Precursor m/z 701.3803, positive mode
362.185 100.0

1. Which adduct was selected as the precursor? [2M+Na]+
2. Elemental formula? C20H25N3O2
3. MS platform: Bruker timsTOF Pro 2
4. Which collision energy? 60 eV
5. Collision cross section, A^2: 256.9
